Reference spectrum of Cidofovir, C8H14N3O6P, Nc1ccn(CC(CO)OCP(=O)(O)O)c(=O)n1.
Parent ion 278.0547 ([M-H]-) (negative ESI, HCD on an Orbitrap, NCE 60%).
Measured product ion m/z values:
41.9981 19
62.9636 100
67.0297 15
78.9585 19
80.9742 48
92.9742 5
110.0355 13
110.9847 43
137.0001 3
217.0375 3
